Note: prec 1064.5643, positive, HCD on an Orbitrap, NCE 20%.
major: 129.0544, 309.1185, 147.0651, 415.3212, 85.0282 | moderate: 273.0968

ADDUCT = [M+NH4]+
FORMULA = C51H82O22
CLASS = Lipids and lipid-like molecules / Steroids and steroid derivatives
GROUPS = alcohol, glycoside, steroid-type tetracycle
SMILES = CC1CCC2(OC1)OC1CC3C4CC=C5CC(OC6OC(CO)C(OC7OC(CO)C(O)C(OC8OC(CO)C(O)C(O)C8O)C7O)C(O)C6OC6OC(C)C(O)C(O)C6O)CCC5(C)C4CCC3(C)C1C2C
NAME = Zingiberen newsaponin
MAIN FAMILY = Zygophyllaceae
